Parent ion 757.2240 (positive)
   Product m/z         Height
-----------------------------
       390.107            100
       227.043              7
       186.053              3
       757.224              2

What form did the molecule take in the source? [2M+Na]+. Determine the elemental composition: C19H17N3O5. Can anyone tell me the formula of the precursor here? C38H34N6NaO10+. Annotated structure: CCOc1ccc(-c2nonc2NC(=O)C2COc3ccccc3O2)cc1. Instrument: Bruker timsTOF Pro 2. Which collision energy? stepped 20/40/60 eV. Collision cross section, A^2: 280.4.
